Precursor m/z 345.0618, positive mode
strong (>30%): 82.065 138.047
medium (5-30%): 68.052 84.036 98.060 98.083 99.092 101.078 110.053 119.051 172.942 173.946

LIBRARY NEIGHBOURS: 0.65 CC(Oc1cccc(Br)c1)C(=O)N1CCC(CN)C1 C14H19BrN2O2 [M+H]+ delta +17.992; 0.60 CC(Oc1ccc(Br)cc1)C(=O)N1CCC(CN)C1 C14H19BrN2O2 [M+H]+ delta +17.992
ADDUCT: [M+H]+
FORMULA: C14H18BrFN2O2
FRAGMENTS: 99.092 C5H11N2+, 98.083 C5H10N2+, 82.065 C5H8N+
NAME: 2-(2-bromo-4-fluorophenoxy)-1-(1,4-diazepan-1-yl)propan-1-one
SMILES: C1CNCCCN1C(=O)C(C)Oc1ccc(F)cc1Br
INSTRUMENT: Bruker timsTOF Pro 2
COLLISION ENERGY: 60 eV
CCS: 165.8
